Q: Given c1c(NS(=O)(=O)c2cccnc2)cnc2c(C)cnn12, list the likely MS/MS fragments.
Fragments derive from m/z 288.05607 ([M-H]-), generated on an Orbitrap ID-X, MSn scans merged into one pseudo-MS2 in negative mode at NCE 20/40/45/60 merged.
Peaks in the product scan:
**S > 30 %** 141.99675 195.06759 197.08330 261.04504 273.03254 288.05602
**M 5–30 %** 78.03490 120.05675
